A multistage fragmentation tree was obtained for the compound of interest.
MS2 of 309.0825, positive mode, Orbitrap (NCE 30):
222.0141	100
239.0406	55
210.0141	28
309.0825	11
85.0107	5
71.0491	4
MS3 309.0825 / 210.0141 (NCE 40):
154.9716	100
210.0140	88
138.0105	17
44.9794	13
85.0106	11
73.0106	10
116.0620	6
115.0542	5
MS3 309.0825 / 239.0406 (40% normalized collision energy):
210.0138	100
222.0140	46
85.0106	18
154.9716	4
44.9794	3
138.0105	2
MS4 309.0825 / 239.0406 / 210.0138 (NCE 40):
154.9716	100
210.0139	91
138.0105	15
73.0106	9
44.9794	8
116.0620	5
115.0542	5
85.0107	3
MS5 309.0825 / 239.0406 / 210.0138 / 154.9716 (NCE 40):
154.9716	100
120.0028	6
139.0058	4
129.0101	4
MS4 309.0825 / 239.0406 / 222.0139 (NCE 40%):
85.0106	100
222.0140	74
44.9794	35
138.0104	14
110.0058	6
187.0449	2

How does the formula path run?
C15H18ClN2OS+, minus C5H9NO gives C10H9ClNS+
C15H18ClN2OS+, minus C4H6O gives C11H12ClN2S+, minus CH3N gives C10H9ClNS+, minus C3H5N gives C7H4ClS+
C15H18ClN2OS+, minus C4H6O gives C11H12ClN2S+, minus H3N gives C11H9ClNS+
ADDUCT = [M+H]+
FORMULA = C15H17ClN2OS
SMILES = c1(-c2ccc(Cl)cc2)nc(CCNC(=O)CCC)cs1
NAME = Azoramide
